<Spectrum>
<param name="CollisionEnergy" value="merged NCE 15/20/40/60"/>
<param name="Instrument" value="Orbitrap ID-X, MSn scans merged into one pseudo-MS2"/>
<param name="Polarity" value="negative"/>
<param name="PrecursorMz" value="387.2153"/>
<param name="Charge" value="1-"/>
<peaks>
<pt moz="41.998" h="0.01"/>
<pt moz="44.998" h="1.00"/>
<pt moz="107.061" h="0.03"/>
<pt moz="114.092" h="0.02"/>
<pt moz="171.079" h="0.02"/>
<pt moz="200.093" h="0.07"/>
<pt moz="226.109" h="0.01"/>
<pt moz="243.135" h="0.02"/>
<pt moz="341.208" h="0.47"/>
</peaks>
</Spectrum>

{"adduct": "[M+HCOO]-", "formula": "C18H26N6O", "precursor_ion": "C19H27N6O3-", "fragments": "341.208 C18H25N6O-", "rdbe": "9", "groups": "amide; pyridine", "smiles": "c1(Nc2ccc(NCCNC(=O)C(CC)CC)nn2)cccc(C)n1"}
